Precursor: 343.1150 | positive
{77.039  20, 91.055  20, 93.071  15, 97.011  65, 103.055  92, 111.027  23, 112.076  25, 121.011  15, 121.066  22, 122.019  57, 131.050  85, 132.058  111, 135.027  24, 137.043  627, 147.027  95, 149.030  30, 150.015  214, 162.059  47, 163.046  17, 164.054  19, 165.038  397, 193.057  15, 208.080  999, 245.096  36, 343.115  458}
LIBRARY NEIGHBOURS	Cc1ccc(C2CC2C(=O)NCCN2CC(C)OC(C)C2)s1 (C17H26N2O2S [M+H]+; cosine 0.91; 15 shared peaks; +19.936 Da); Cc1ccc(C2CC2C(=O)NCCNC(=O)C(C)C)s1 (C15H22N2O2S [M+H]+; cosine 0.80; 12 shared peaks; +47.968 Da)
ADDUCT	[M+H]+
NEUTRAL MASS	342.1072
CANDIDATE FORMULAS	C15H22N2O3S2 (+1.6 ppm), C14H24ClFO4S (+2.7 ppm), C13H24FO5PS (+3.3 ppm), C14H17F2N4O2P (+5.9 ppm); 86 CHNOPSFCl formulas within 10 ppm
FORMULA	C15H22N2O3S2
FRAGMENTS	208.080 C11H14NOS+; 165.038 C9H9OS+; 162.059 C6H12NO2S+; 150.015 C8H6OS+; 147.027 C9H7S+; 137.043 C8H9S+; 122.019 C7H6S+; 97.011 C5H5S+
SMILES	Cc1ccc(C2CC2C(=O)NCCN2CCS(=O)(=O)CC2)s1
INSTRUMENT	Bruker timsTOF Pro 2
COLLISION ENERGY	stepped 20/40/60 eV
CCS	188.4
